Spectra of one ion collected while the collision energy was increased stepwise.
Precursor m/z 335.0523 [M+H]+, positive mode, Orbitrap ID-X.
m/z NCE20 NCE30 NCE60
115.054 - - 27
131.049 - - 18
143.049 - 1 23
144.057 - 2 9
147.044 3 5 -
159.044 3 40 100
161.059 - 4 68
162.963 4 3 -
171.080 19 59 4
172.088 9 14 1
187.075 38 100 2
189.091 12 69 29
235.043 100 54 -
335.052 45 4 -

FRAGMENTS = 235.043 C12H11O3S+, 172.088 C12H12O+, 171.080 C12H11O+, 143.049 C10H7O+, 115.054 C9H7+
FORMULA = C15H14N2O3S2
SMILES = c12ccccc1c(S(=O)(=O)Nc1nccs1)ccc2OCC
NAME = 4-ethoxy-N-(1,3-thiazol-2-yl)-1-naphthalenesulfonamide
